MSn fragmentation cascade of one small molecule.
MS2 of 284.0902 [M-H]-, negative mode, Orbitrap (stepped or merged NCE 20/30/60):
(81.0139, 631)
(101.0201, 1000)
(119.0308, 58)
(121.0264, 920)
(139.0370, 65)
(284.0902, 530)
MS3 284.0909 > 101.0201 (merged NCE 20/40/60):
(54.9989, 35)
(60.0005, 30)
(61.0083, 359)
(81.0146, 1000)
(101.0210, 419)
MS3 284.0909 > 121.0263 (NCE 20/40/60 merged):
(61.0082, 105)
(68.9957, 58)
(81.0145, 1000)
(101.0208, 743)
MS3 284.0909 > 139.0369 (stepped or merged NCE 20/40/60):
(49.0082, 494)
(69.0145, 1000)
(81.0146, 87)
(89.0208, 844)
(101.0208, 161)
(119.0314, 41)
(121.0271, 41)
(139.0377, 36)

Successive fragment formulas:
C14H13F3NO2- -(C9H10FNO2)-> C5H3F2-
C14H13F3NO2- -(C9H9NO2)-> C5H4F3-
Formula: C14H14F3NO2
Smiles: O=C(O)C12CN(Cc3ccccc3)CC1(C(F)(F)F)C2
